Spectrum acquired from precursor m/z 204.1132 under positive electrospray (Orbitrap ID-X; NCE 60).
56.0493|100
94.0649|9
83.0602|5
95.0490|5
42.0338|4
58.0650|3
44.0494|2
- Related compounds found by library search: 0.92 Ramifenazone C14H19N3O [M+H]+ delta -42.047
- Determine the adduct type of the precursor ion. [M+H]+
- Deduce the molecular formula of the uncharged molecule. C11H13N3O
- Which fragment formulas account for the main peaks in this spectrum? 83.0602 C4H7N2+
- Compound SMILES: Cc1c(N)c(=O)n(-c2ccccc2)n1C
- Structure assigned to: 4-Aminoantipyrine
